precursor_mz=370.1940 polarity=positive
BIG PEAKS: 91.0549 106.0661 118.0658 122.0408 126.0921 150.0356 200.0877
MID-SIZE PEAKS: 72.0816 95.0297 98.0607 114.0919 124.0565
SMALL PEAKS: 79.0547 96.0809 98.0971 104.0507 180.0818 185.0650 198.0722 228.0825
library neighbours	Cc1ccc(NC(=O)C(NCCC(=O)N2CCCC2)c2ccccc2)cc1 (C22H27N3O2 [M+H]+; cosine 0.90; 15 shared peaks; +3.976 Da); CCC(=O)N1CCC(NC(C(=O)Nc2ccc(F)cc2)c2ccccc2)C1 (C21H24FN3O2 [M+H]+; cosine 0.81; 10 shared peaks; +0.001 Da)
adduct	[M+H]+
formula	C21H24FN3O2
smiles	O=C(Nc1ccc(F)cc1)C(NCCC(=O)N1CCCC1)c1ccccc1
instrument	Bruker timsTOF Pro 2
collision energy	60 eV
ccs	196.2
